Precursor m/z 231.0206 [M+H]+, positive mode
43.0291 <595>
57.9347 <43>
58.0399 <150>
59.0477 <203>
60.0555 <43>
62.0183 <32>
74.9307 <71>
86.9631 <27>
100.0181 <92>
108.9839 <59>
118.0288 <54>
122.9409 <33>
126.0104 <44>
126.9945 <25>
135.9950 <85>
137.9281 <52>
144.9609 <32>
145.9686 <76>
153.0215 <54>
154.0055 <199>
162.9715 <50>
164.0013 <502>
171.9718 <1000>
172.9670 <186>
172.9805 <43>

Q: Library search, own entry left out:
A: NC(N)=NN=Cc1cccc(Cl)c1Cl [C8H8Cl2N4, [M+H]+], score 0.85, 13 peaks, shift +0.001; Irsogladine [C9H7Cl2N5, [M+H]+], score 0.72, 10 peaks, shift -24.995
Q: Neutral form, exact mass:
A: 230.0126
Q: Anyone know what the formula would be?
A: C8H8Cl2N4
Q: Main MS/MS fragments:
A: 171.9718 C7H4Cl2N+, 59.0477 CH5N3+, 43.0291 CH3N2+
Q: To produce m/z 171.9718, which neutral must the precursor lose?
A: CH5N3
Q: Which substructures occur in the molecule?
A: guanidine, benzene ring, aryl chloride
Q: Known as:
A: guanabenz
Q: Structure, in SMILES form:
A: c1(Cl)cccc(Cl)c1C=NN=C(N)N
Q: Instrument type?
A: Orbitrap ID-X
Q: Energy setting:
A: NCE 60
